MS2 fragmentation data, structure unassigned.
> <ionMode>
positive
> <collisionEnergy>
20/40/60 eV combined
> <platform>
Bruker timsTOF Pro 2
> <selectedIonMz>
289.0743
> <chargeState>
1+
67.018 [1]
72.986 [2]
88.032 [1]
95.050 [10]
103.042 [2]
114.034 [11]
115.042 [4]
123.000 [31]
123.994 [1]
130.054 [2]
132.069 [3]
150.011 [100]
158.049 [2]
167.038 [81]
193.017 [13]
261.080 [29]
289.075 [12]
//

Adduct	[M+H]+
Neutral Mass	288.0666
Neutral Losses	CO (carbon monoxide) to 261.080
Formula	C15H13ClN2O2
Groups	imide; nitrile; benzene ring; aryl chloride
Smiles	N#Cc1cc(Cl)ccc1CN1C(=O)CC2(CCC2)C1=O
